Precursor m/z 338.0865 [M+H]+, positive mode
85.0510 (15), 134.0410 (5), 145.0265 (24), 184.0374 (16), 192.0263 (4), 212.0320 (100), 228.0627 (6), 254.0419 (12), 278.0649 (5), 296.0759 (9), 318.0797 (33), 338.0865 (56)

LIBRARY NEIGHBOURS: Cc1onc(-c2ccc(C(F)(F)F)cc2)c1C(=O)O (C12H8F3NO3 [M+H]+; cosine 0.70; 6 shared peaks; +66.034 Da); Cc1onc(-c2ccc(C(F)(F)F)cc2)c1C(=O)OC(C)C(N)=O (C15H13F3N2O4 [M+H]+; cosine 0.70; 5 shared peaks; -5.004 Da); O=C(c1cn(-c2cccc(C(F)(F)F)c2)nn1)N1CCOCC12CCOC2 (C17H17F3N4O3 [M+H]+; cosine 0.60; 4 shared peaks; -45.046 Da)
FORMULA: C14H10F3N5O2
FRAGMENTS: 318.0797 C14H10F2N5O2+; 296.0759 C12H9F3N5O+; 254.0419 C12H7F3NO2+; 228.0627 C11H9F3NO+; 212.0320 C10H5F3NO+; 184.0374 C9H5F3N+; 145.0265 C7H4F3+; 85.0510 C2H5N4+
SMILES: Cc1onc(-c2ccc(C(F)(F)F)cc2)c1C(=O)Nc1nnc[nH]1
NAME: 5-methyl-N-(4H-1,2,4-triazol-3-yl)-3-[4-(trifluoromethyl)phenyl]-1,2-oxazole-4-carboxamide
INSTRUMENT: Bruker timsTOF Pro 2
COLLISION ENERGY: 20/40/60 eV combined
CCS: 175.5
